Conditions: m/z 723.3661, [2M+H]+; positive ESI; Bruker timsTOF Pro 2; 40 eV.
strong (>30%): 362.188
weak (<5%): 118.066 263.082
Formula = C22H23N3O2
Fragments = 362.188 C22H24N3O2+; 263.082 C16H11N2O2+
Rdbe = 13
Groups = amide; benzene ring; pyridine; piperidine
Smiles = CC1CCN(C(=O)c2ccc(NC(=O)c3cc4ccccn4c3)cc2)CC1
